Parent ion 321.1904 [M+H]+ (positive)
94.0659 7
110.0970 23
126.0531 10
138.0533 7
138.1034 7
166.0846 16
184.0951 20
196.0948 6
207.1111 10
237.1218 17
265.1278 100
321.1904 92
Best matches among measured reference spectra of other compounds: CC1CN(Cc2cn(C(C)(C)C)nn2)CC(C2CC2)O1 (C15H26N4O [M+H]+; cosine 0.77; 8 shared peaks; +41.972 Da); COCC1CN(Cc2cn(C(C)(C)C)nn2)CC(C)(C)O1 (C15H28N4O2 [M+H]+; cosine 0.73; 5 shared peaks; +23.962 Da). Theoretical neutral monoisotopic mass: 320.1824. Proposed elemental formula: C14H23F3N4O. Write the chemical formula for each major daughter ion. 265.1278 C10H16F3N4O+; 184.0951 C7H13F3NO+; 110.0970 C7H12N+. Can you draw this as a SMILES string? CC(C)(C)n1cc(CN2CCCC(CO)C2C(F)(F)F)nn1. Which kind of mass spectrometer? Bruker timsTOF Pro 2. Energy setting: 20/40/60 eV combined. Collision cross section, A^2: 171.5.
